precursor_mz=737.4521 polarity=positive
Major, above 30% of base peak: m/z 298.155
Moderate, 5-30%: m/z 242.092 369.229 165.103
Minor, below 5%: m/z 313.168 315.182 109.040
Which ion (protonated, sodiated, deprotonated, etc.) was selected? [2M+H]+
neutral_monoisotopic_mass: 368.2212
Give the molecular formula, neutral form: C21H28N4O2
Can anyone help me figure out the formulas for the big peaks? 369.229 C21H29N4O2+; 298.155 C17H20N3O2+; 242.092 C13H12N3O2+
Anyone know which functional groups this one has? amide; benzene ring; pyrazole
Exam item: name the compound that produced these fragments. 1-(butan-2-yl)-N-{5-[(cyclopropylmethyl)carbamoyl]-2-methylphenyl}-5-methyl-1H-pyrazole-4-carboxamide
Propose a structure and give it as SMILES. CCC(C)n1ncc(C(=O)Nc2cc(C(=O)NCC3CC3)ccc2C)c1C
Instrument: Bruker timsTOF Pro 2
Collision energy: 60 eV
CCS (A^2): 282.8
